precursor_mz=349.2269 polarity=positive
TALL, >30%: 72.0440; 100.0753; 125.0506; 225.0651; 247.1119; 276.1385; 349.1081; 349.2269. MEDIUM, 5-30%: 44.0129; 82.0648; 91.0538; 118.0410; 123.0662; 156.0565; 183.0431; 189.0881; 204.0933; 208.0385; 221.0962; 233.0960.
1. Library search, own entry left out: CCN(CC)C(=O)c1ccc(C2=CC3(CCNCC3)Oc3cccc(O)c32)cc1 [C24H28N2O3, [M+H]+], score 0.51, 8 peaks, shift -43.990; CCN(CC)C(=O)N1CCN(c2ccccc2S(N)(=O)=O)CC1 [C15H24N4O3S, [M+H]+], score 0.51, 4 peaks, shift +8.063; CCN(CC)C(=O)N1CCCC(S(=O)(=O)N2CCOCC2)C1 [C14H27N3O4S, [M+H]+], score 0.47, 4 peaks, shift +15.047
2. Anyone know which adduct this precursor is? [M+H]+
3. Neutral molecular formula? C23H28N2O
4. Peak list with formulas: 276.1385 C19H18NO+, 247.1119 C18H15O+, 204.0933 C16H12+, 100.0753 C5H10NO+, 72.0440 C3H6NO+
5. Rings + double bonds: 11
6. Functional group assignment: amide, secondary amine, benzene ring
7. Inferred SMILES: CCN(CC)C(=O)c1ccc(C(=C2CCNCC2)c2ccccc2)cc1
8. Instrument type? Orbitrap ID-X
9. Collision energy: stepped or merged NCE 20/45/60
